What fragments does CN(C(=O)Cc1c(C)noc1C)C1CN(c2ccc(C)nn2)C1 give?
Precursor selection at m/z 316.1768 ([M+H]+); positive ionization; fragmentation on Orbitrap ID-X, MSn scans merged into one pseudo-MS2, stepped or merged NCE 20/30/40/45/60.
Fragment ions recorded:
[42.034,5]|[53.039,5]|[66.034,8]|[80.049,5]|[93.045,6]|[121.076,11]|[122.071,6]|[148.087,100]|[167.085,9]|[185.082,12]|[217.108,28]|[316.176,22]
